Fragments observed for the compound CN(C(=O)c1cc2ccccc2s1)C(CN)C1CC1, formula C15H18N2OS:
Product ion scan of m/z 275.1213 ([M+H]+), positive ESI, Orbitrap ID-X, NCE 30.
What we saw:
Abundant (>30%): 161.0055 [C9H5OS+]. Less abundant (5-30%): 244.0796 [C14H14NOS+]	194.9906. Low abundance (<5%): 67.0539 [C5H7+]	166.9953.
